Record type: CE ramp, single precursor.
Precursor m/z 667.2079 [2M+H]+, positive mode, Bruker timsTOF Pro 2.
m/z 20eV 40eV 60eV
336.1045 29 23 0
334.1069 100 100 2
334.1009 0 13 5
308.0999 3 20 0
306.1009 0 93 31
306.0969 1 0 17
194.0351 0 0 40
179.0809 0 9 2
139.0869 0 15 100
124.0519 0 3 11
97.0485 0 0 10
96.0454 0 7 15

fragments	334.1069 C15H17ClN5O2+, 96.0454 C5H6NO+
formula	C15H16ClN5O2
smiles	Cn1nncc1CC(=O)NC1CCN(c2ccccc2Cl)C1=O
